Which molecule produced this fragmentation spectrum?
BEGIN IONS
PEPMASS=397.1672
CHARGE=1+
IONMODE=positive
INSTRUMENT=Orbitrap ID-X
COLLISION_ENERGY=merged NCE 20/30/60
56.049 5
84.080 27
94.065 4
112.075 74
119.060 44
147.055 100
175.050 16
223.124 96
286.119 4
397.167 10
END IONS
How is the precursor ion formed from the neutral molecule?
[M+H]+
Composition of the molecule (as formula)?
C21H21FN4O3
Structure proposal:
O=C(Nc1cccc(F)c1)C1CCN(C(=O)Cn2c(=O)[nH]c3ccccc32)CC1
